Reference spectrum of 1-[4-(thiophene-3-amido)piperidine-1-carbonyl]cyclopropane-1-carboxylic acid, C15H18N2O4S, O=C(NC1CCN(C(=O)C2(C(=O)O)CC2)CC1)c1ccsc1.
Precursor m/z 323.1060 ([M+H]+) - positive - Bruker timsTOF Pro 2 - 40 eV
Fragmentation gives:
110.9901 999
97.0286 306
113.0239 168
178.0870 146
84.0812 134
95.0132 125
82.0653 59
112.9860 49
82.9951 48
110.0604 37
112.0397 30
237.0685 29
211.0892 29
128.0164 25
194.0635 22
CCS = 169.9
